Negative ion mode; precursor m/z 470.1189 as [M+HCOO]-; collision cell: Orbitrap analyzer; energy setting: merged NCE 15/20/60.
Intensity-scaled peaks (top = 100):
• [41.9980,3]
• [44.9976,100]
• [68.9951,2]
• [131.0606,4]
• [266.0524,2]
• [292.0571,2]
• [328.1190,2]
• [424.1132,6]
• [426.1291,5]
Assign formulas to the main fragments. 426.1291 C20H15F3N7O-; 424.1132 C20H13F3N7O-; 41.9980 CNO-. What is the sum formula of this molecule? C20H14F3N7O. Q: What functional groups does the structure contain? amide, benzene ring, pyrimidine, trifluoromethyl. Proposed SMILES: O=C(N)c1ccc(-c2ncc(-c3nnnn3-c3ccc(C)cc3)c(C(F)(F)F)n2)cc1.
